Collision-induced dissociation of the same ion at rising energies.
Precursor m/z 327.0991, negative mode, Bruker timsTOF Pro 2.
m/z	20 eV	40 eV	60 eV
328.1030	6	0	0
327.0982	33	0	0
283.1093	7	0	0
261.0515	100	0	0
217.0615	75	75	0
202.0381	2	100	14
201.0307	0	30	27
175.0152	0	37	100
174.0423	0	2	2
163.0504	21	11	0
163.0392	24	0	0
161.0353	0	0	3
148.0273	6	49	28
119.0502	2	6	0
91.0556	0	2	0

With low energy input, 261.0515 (C12H9N2O5-) is the prominent product ion; with high energy input, 175.0152 (C8H3N2O3-) is.
Question: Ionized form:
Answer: [M-H]-
Question: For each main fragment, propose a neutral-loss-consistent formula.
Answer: 261.0515 C12H9N2O5-; 217.0615 C11H9N2O3-; 202.0381 C10H6N2O3-; 201.0307 C10H5N2O3-; 175.0152 C8H3N2O3-; 163.0504 C8H7N2O2-; 163.0392 C9H7O3-
Question: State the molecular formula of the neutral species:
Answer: C17H16N2O5
Question: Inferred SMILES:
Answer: Cn1c(=O)oc2cc(NC(=O)C3C4C=CC(C4)C3C(=O)O)ccc21
